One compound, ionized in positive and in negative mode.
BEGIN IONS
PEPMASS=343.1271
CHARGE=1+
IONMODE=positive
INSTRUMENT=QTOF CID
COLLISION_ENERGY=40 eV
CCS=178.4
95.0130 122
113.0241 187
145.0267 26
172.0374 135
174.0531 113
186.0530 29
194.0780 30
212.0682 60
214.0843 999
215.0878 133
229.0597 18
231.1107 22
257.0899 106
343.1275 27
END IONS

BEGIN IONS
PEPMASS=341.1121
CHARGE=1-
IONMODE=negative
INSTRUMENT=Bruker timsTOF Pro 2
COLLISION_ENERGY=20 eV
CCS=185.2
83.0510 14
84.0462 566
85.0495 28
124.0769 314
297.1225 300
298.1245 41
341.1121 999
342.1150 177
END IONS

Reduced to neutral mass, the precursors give 342.1198 from 343.1271 as [M+H]+; 342.1194 from 341.1121 as [M-H]-.
Formula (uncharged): C16H17F3N2O3. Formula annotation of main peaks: from the [M-H]- precursor, 297.1225 C15H16F3N2O-; 124.0769 C7H10NO-; 84.0462 C4H6NO-. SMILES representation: O=C(O)C1(C(=O)NC2CCN(c3ccc(C(F)(F)F)cc3)C2)CC1.
